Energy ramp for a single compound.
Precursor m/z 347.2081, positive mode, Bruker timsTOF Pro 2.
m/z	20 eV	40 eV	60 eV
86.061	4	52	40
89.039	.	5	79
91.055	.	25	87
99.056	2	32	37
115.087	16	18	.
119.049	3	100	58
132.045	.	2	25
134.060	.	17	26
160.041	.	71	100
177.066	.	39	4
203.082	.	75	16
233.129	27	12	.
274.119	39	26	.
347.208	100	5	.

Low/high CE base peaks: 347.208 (C18H27N4O3+) / 160.041 (C9H6NO2+).
{"adduct": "[M+H]+", "formula": "C18H26N4O3", "smiles": "CCC(C)NC(=O)c1cccc(CNC(=O)N2CCNC(=O)CC2)c1"}
